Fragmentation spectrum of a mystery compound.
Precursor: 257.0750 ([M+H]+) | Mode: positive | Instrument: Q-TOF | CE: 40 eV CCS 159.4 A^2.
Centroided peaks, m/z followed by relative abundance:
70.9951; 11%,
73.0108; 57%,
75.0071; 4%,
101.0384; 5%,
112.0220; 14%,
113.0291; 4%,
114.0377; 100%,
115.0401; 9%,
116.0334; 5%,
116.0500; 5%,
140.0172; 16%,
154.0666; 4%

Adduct [M+H]+ -> M = 257.0750 - 1.0073 = 256.0677 Da
10 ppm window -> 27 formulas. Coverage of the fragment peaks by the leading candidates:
C6H14ClFN6S +1.6 ppm, 92%
C11H13FN2O2S -1.8 ppm, 91%
C14H12N2OS +2.7 ppm, 91%
Equal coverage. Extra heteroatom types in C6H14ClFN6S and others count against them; C14H12N2OS stands (+2.7 ppm, RDBE 10).
Breaking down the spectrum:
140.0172 C6H6NOS+, loss of C8H7N
116.0500 C8H6N+, loss of C6H7NOS
114.0377 C5H8NS+, loss of C9H5NO
112.0220 C5H6NS+, loss of C9H7NO
101.0384 C8H5+, loss of C6H8N2OS
Bond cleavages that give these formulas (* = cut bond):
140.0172 *C(=O)c1sc(C)nc1C
116.0500 *Nc1cccc(C#C)c1
114.0377 *c1sc(C)nc1C
112.0220 *c1sc(C)nc1C
So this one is N-(3-ethynylphenyl)-2,4-dimethyl-1,3-thiazole-5-carboxamide, C14H12N2OS, with SMILES C#Cc1cccc(NC(=O)c2sc(C)nc2C)c1.
